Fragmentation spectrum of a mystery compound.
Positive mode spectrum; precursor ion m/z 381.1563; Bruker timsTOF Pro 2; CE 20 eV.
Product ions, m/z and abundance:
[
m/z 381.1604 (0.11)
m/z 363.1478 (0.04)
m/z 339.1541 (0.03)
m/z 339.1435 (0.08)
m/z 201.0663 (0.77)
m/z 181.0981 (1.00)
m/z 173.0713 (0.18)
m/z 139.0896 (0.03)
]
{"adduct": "[M+H]+", "neutral_mass": "380.1485", "precursor_ion": "C20H21N4O4+", "fragments": "201.0663 C11H9N2O2+, 181.0981 C9H13N2O2+, 173.0713 C10H9N2O+", "formula": "C20H20N4O4", "rdbe": "13", "groups": "amide; methoxy; benzene ring", "smiles": "COc1ccc(NC(C)=O)cc1NC(=O)Cc1nn(C)c(=O)c2ccccc12"}
